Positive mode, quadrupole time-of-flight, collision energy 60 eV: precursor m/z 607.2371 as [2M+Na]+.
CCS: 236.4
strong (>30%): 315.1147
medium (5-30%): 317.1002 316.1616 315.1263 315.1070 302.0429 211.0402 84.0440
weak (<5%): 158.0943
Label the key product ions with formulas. 158.0943 C9H13NNa+, 84.0440 C4H6NO+
Assignment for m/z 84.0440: C4H6NO+
Elemental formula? C15H20N2O2S
Rings/DBs: 7
Connectivity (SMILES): CC1CN(C(=O)CN2CCSc3ccccc32)CCO1
